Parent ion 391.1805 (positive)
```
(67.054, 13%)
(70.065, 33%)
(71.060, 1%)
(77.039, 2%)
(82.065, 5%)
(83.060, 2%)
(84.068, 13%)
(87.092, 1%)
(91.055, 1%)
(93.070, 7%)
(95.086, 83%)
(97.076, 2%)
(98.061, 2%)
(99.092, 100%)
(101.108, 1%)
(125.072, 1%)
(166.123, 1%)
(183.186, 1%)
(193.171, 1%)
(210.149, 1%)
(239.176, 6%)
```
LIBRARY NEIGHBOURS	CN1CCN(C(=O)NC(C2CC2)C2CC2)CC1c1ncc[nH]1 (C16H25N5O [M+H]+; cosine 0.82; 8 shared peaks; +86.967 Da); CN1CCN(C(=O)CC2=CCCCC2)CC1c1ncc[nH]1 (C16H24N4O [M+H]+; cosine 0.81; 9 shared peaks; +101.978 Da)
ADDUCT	[M+H]+
CANDIDATE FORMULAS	C19H24ClFN6 (-0.7 ppm), C19H26N4O3S (+1.7 ppm), C15H25F2N6O2P (-3.2 ppm); 104 CHNOPSFCl formulas within 10 ppm
FORMULA	C19H26N4O3S
GROUPS	amide; alcohol; tertiary amine; piperazine; thiophene
SMILES	O=C(C(O)C1CCCCC1)N1CCN(Cc2nc(-c3cccs3)no2)CC1
INSTRUMENT	Bruker timsTOF Pro 2
COLLISION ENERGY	60 eV
CCS	193.0
